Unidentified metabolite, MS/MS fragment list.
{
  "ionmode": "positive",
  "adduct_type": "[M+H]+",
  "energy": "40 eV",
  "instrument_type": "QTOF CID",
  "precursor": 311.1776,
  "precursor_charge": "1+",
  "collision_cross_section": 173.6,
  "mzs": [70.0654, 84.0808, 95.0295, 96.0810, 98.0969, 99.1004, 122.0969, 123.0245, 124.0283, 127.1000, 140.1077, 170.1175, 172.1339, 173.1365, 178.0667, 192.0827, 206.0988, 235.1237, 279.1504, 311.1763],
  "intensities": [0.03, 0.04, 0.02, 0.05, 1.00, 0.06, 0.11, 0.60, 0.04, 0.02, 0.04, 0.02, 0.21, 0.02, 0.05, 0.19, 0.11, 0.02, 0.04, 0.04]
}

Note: [M+H]+ assumed; M = 311.1776 - 1.0073 = 310.1703 Da.
Mass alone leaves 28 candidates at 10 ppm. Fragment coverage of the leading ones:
C16H23FN2O3 +3.4 ppm, 92%
C11H24ClFN6O +6.2 ppm, 71%
C10H24FN6O2P +6.7 ppm, 70%
C9H20F2N8O2 +8.4 ppm, 70%
Peak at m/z 172.1339: consistent with C9H18NO2+ from C16H23FN2O3, impossible for C11H24ClFN6O.
Fragment-based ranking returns C16H23FN2O3; error = +3.4 ppm, RDBE = 6.
Main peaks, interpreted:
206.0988 C12H13FNO+, loss of C4H11NO2
192.0827 C11H11FNO+, loss of C5H13NO2
172.1339 C9H18NO2+, loss of C7H6FNO
123.0245 C7H4FO+, loss of C9H20N2O2
98.0969 C6H12N+, loss of C10H12FNO3
Structure: COCC(O)CN1CCC(NC(=O)c2ccccc2F)CC1 (C16H23FN2O3).
